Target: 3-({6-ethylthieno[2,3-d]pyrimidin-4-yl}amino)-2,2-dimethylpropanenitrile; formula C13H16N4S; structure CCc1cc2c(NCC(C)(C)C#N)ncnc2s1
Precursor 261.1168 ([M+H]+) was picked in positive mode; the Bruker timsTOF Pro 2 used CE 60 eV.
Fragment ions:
above 30% of base peak: 122.0067 136.0223 149.0179 [C7H5N2S+] 163.0331 [C8H7N2S+] 164.0410 [C8H8N2S+]. 5-30%: 110.0191 137.0174 [C6H5N2S+] 137.0297 148.0096 [C7H4N2S+] 151.0329 [C7H7N2S+] 177.0360 [C8H7N3S+] 192.0595 [C9H10N3S+].
CCS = 162.8
